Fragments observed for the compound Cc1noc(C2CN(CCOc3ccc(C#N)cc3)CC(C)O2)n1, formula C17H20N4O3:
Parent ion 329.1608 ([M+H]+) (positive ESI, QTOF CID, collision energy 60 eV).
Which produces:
+++, 30-100%	82.0657,91.0549,102.0349,116.0503,118.0660,128.0504,146.0612
++, 5-30%	83.0245,84.0814,96.0814,98.0972,101.0394,119.0499,120.0451,130.0409,175.0875
Ion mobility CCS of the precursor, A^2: 191.0
